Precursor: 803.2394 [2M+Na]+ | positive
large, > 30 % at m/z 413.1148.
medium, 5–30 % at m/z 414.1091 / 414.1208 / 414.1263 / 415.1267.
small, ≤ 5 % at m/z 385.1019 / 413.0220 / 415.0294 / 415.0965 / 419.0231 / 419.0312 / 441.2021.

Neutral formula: C19H22N2O5S. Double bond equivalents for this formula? 10. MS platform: Bruker timsTOF Pro 2. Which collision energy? 20 eV. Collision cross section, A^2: 267.7.
